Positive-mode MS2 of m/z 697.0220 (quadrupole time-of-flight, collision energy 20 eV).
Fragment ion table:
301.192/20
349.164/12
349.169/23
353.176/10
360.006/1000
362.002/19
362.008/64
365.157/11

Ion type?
[2M+Na]+
Which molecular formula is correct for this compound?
C11H10F3N3O2S2
